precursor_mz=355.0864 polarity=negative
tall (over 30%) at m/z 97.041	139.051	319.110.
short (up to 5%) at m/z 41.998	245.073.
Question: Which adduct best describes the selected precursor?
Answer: [M+Cl]-
Question: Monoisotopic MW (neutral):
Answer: 320.1172
Question: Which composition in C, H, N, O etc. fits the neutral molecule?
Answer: C16H17FN2O4
Question: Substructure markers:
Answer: 41.998 = cyanate
Question: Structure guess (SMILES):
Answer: COC(=O)C1C(c2cccc(F)c2)c2c([nH][nH]c2=O)CC1(C)O
Question: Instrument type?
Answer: Orbitrap ID-X, MSn scans merged into one pseudo-MS2
Question: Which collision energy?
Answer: merged NCE 15/20/40/60
